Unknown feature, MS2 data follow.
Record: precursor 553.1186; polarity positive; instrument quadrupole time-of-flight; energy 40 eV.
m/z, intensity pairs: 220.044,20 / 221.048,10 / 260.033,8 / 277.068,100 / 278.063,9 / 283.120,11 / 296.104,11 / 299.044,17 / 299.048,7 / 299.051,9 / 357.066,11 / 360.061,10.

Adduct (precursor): [2M+H]+
Molecular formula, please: C13H12N2O3S
Inferred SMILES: NC(=O)COc1cccc(NC(=O)c2ccsc2)c1
